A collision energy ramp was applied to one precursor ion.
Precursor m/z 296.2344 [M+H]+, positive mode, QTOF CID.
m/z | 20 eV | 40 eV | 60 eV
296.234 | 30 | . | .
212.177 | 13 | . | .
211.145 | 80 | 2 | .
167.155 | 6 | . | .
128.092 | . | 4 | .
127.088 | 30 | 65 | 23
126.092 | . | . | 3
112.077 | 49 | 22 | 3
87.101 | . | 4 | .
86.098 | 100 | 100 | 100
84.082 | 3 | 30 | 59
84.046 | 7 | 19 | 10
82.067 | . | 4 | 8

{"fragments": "212.177 C11H22N3O+, 211.145 C11H19N2O2+, 127.088 C6H11N2O+, 112.077 C6H10NO+, 86.098 C5H12N+, 84.082 C5H10N+, 84.046 C4H6NO+", "formula": "C16H29N3O2", "smiles": "CCN(C(=O)NC1CCN(C(=O)CC(C)C)CC1)C1CC1"}
